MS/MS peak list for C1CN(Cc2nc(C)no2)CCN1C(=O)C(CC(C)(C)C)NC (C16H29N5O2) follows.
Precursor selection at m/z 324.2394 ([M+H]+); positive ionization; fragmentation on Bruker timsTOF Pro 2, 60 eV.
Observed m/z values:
major, > 30 %:
99.0919 114.1283
moderate, 5–30 %:
70.0648 72.0808 84.0680 98.0830 127.0871
minor, ≤ 5 %:
67.0432 82.0660 83.0605 125.0716
CCS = 184.5
